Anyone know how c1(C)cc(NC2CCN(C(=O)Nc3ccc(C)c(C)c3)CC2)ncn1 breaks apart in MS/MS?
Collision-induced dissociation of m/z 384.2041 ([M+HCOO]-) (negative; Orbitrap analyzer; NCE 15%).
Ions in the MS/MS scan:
big peaks: 44.9976,191.1292,338.1975 [C19H24N5O-]
